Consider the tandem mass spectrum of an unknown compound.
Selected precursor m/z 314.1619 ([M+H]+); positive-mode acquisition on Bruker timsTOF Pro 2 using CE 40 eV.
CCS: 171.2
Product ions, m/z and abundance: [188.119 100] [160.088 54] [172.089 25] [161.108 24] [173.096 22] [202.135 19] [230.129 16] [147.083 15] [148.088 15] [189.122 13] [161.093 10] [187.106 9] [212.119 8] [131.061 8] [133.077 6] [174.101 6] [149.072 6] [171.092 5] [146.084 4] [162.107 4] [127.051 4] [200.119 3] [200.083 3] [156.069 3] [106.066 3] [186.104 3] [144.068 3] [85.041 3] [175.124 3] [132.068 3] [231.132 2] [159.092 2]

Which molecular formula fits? C16H19N5O2
Q: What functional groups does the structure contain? aniline nitrogen; nitrile; pyridine; morpholine
Identify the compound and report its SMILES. Cc1cc(C)c(C#N)c(N2CC(C)OC(c3nnc(C)o3)C2)n1
